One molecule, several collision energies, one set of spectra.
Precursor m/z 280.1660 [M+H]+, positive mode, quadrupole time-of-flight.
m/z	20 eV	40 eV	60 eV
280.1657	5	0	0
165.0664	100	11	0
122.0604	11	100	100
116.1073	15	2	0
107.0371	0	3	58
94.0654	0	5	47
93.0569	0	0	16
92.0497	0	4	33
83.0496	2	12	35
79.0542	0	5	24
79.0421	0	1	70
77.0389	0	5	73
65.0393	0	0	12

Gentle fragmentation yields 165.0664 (C8H9N2O2+) as the main ion, while stronger fragmentation makes 122.0604 (C7H8NO+) the main ion.
1. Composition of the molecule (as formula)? C14H21N3O3
2. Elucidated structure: COc1cccc(CNC(=O)N(C)CC2CCOC2)n1
3. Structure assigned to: 1-[(6-methoxypyridin-2-yl)methyl]-3-methyl-3-[(oxolan-3-yl)methyl]urea
